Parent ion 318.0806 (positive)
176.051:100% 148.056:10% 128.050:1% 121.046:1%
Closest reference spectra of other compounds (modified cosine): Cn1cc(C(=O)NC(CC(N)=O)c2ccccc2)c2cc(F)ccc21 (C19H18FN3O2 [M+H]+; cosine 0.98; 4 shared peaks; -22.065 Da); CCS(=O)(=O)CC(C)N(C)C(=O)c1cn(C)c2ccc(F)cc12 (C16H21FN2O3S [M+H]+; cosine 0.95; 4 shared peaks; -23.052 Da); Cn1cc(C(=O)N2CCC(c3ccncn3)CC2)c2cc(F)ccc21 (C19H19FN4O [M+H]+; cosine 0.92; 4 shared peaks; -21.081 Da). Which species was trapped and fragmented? [M+H]+. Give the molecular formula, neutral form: C16H13ClFN3O. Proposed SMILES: Cn1cc(C(=O)NCc2ccc(Cl)cn2)c2cc(F)ccc21. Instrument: Bruker timsTOF Pro 2. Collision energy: 40 eV. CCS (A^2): 172.8.
